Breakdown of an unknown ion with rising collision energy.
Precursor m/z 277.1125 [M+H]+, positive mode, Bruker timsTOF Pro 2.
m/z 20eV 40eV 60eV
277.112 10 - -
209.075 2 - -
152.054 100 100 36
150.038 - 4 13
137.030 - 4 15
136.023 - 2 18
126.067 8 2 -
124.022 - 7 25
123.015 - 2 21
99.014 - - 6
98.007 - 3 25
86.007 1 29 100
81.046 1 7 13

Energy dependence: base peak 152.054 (C8H10NS+) at low CE -> 86.007 (C3H4NS+) at high CE.
{"fragments": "152.054 C8H10NS+; 150.038 C8H8NS+; 137.030 C7H7NS+; 136.023 C7H6NS+; 124.022 C6H6NS+; 123.015 C6H5NS+; 98.007 C4H4NS+; 86.007 C3H4NS+", "formula": "C13H16N4OS", "smiles": "O=C(Cn1cccn1)NC1(c2nccs2)CCCC1"}
